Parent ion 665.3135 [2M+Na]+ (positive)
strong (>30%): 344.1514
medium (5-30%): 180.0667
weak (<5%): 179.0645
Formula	C15H23N5OS
Precursor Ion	C30H46N10NaO2S2+
Instrument	Bruker timsTOF Pro 2
Collision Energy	20/40/60 eV combined
Ccs	265.0
